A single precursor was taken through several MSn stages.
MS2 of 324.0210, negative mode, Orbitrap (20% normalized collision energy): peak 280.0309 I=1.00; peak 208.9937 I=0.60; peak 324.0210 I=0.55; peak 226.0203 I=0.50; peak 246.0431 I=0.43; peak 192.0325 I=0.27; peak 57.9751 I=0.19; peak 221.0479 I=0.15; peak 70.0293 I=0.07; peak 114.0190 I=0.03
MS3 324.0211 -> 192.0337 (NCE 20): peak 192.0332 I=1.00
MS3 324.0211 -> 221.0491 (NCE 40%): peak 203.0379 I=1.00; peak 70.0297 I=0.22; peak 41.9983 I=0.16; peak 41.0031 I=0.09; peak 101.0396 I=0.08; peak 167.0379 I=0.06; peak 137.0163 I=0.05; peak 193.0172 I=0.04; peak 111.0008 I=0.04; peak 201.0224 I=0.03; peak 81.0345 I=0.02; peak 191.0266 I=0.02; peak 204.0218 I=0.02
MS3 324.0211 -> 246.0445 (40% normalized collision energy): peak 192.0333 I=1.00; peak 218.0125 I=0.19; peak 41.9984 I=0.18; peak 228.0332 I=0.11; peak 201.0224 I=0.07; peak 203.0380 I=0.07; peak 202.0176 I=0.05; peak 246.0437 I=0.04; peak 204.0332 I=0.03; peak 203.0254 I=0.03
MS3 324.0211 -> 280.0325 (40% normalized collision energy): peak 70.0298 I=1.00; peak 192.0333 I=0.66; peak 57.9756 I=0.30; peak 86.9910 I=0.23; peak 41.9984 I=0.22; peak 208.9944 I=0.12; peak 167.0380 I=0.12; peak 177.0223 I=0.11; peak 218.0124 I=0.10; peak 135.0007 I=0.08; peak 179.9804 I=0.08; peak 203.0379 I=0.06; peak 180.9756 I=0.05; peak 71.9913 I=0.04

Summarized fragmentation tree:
C13H11ClN3O3S- -(C4H4O3S)-> C9H7ClN3-
C13H11ClN3O3S- -(CH2O2S)-> C12H9ClN3O-
C13H11ClN3O3S- -(CO2)-> C12H11ClN3OS-
What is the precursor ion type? [M-H]-. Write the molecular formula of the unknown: C13H12ClN3O3S. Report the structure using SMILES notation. c1(C(C)=NNC2=NC(=O)C(CC(=O)O)S2)ccc(Cl)cc1.
